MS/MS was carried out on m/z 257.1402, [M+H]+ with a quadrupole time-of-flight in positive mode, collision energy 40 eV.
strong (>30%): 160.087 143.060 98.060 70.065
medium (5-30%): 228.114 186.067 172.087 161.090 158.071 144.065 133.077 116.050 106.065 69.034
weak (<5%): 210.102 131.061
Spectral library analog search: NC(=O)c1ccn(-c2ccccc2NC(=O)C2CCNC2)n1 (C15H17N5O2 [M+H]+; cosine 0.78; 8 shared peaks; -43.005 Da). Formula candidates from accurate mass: C14H16N4O (+2.0 ppm), C14H24S2 (+3.8 ppm), C12H21N2O2P (-4.5 ppm); 14 CHNOPSFCl formulas within 10 ppm. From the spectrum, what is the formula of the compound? C14H16N4O. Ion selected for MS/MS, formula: C14H17N4O+. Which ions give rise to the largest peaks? 160.087 C9H10N3+, 143.060 C9H7N2+, 70.065 C4H8N+. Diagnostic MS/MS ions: 70.065 = pyrrolinium (proline/pyrrolidine immonium). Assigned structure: O=C(Nc1cccc(-c2cc[nH]n2)c1)C1CCNC1.
